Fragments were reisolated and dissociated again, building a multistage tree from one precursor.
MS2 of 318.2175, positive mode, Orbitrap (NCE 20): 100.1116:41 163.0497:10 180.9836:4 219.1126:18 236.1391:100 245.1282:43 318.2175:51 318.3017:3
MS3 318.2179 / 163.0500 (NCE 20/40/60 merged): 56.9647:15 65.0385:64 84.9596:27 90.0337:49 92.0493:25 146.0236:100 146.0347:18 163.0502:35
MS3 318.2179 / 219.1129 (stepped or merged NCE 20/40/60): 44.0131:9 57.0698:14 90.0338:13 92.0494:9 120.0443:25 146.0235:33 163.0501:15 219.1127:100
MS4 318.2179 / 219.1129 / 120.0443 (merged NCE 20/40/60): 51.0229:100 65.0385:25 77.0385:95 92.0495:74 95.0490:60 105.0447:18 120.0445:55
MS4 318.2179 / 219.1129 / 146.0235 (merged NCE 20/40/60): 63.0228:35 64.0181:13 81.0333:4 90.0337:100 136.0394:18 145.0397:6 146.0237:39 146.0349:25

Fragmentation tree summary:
C18H28N3O2+, minus C10H21N gives C8H7N2O2+
C18H28N3O2+, minus C6H13N gives C12H15N2O2+, minus C5H9NO gives C7H6NO+
C18H28N3O2+, minus C6H13N gives C12H15N2O2+, minus C4H11N gives C8H4NO2+
Question: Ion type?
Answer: [M+H]+
Question: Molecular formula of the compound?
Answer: C18H27N3O2
Question: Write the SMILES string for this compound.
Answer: CCCCNC(=O)c1cccc(NC(=O)NC2CCCCC2)c1
